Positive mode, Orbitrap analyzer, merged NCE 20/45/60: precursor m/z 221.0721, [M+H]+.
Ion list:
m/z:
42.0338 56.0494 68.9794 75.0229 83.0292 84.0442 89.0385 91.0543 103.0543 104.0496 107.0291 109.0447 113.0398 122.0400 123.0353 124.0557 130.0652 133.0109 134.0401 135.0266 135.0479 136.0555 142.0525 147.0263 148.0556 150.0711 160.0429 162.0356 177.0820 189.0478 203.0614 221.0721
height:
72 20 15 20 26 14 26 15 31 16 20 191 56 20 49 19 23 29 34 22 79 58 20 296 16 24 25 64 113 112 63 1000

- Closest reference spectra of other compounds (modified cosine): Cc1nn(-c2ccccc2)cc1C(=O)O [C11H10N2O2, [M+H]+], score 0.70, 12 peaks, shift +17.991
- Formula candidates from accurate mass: C11H9FN2O2 (+0.1 ppm), C8H13ClF4 (+2.9 ppm), C13H13ClO (-3.0 ppm), C6H12F4N2S (-4.1 ppm); 6 CHNOPSFCl formulas within 5 ppm
- Determine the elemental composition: C11H9FN2O2
- Precursor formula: C11H10FN2O2+
- Resolved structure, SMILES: Cc1nn(-c2cccc(F)c2)cc1C(=O)O
- Proper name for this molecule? 1-(3-fluorophenyl)-3-methyl-1H-pyrazole-4-carboxylic acid
